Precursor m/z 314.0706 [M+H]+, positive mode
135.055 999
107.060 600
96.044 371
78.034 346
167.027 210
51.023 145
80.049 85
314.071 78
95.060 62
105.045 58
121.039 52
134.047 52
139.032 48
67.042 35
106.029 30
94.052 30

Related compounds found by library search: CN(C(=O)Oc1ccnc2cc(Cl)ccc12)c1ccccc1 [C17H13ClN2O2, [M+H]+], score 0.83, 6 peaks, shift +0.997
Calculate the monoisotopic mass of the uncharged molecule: 313.0633
Predicted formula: C14H11N5O2S
Give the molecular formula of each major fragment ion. 167.027 C7H7N2OS+, 135.055 C7H7N2O+, 121.039 C6H5N2O+, 107.060 C6H7N2+, 105.045 C6H5N2+, 95.060 C5H7N2+, 80.049 C5H6N+, 78.034 C5H4N+
SMILES: O=C(CSc1nnc(-c2cccnc2)o1)Nc1ccccn1
Instrument: Orbitrap ID-X, MSn scans merged into one pseudo-MS2
CE: merged NCE 20/30/40/60
